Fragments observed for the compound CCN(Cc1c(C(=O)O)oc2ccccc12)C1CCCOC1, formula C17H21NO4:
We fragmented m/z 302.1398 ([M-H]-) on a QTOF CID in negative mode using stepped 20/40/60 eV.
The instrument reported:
* m/z=117.0353 abundance=0.89 assignment=C8H5O-
* m/z=145.0665 abundance=0.04
* m/z=147.0445 abundance=0.03 assignment=C9H7O2-
* m/z=171.0807 abundance=0.07 assignment=C12H11O-
* m/z=183.0791 abundance=0.16
* m/z=228.1395 abundance=0.63 assignment=C15H18NO-
* m/z=230.1219 abundance=0.04 assignment=C14H16NO2-
* m/z=258.1500 abundance=1.00 assignment=C16H20NO2-
* m/z=302.1436 abundance=0.04 assignment=C17H20NO4-
